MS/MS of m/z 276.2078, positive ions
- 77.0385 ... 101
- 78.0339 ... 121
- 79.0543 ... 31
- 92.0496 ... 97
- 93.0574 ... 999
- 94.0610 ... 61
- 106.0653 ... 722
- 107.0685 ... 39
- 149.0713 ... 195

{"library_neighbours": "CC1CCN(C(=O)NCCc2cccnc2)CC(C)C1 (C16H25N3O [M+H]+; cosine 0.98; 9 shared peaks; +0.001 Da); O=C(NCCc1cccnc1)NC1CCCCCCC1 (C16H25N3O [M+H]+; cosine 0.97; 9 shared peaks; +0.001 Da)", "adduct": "[M+H]+", "formula": "C16H25N3O", "fragments": "149.0713 C8H9N2O+, 106.0653 C7H8N+, 93.0574 C6H7N+, 78.0339 C5H4N+, 77.0385 C6H5+", "smiles": "CC(C)N(CC1CCC1)C(=O)NCCc1cccnc1", "instrument": "Bruker timsTOF Pro 2", "collision_energy": "60 eV", "ccs": "170.4"}
